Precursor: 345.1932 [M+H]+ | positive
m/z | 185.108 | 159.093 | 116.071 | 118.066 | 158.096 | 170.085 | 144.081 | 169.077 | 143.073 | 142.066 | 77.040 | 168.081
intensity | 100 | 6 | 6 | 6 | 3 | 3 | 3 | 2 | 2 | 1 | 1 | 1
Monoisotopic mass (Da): 344.1848. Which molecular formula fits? C18H24N4O3. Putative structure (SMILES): COC(=O)NC(C)(C)C(=O)NC(C)c1cnn(-c2ccccc2)c1C. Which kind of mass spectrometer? Bruker timsTOF Pro 2. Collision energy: 40 eV. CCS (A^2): 185.4.
